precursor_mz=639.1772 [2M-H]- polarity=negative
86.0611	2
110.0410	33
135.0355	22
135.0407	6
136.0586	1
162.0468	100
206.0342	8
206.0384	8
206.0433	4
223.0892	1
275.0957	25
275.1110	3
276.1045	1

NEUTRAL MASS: 320.0921
FORMULA: C14H13FN4O4
PRECURSOR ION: C28H25F2N8O8-
RDBE: 10
SMILES: O=C(O)C1COCCN1C(=O)c1cnn(-c2ccc(F)cc2)n1
INSTRUMENT: Bruker timsTOF Pro 2
COLLISION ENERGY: 60 eV
CCS: 223.4
